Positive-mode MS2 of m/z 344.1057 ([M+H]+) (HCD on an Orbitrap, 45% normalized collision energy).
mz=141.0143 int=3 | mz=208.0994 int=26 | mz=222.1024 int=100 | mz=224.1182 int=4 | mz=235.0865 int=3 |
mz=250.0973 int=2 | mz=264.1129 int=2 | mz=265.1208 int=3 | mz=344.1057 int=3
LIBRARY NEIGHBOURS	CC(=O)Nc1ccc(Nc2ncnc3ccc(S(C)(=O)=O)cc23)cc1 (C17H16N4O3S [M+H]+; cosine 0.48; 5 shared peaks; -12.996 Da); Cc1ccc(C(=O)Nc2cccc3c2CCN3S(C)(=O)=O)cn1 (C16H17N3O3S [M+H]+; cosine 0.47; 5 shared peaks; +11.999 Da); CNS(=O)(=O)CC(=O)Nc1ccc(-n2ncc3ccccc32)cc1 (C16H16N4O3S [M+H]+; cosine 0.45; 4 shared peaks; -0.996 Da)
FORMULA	C17H17N3O3S
FRAGMENTS	235.0865 C15H11N2O+, 224.1182 C14H14N3+, 222.1024 C14H12N3+
SMILES	CS(=O)(=O)CC(=O)NCc1ccc(-n2cnc3ccccc32)cc1
